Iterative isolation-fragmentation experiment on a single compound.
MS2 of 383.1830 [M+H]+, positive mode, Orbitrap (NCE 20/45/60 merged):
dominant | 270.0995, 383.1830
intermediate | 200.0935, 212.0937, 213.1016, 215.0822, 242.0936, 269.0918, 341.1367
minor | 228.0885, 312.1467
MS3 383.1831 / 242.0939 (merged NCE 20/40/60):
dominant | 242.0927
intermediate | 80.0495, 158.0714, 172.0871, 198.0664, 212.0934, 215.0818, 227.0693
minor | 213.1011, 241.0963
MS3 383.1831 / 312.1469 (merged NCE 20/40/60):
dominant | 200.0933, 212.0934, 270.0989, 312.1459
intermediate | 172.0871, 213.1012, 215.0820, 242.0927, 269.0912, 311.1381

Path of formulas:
C19H23N6O3+, minus C3H5NO gives C16H18N5O2+
Formula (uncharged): C19H22N6O3. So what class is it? Phenol ethers. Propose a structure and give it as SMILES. CC(Oc1ccc2c(c1)OCCn1cc(-c3ncnn3C(C)C)nc1-2)C(N)=O.
